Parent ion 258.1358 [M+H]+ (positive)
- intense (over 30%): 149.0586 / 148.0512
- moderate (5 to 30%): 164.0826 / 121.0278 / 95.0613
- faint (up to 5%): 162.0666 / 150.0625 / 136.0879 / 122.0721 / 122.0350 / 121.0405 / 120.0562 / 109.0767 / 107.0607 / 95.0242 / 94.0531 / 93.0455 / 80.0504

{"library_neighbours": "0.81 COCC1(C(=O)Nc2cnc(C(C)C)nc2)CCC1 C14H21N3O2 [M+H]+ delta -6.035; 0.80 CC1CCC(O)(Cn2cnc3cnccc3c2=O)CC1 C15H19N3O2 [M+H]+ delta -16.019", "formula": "C13H15N5O", "precursor_ion": "C13H16N5O+", "fragments": "164.0826 C8H10N3O+, 149.0586 C7H7N3O+, 148.0512 C7H6N3O+", "rdbe": "9", "groups": "amide, pyrimidine", "smiles": "Cc1cnc(C(=O)Nc2cnc(C(C)C)nc2)cn1", "instrument": "Bruker timsTOF Pro 2", "collision_energy": "60 eV", "ccs": "163.2"}
